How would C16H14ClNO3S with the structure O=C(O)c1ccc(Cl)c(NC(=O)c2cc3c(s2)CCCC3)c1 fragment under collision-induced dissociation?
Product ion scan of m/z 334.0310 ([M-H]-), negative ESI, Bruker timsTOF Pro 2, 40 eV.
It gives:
254.0647 (100), 226.0337 (6), 203.0650 (2), 198.0356 (2), 195.9804 (3), 177.0909 (3), 151.9922 (36), 137.0429 (62), 126.0117 (21), 118.0275 (2), 109.0137 (5), 89.0310 (10), 89.0270 (58)
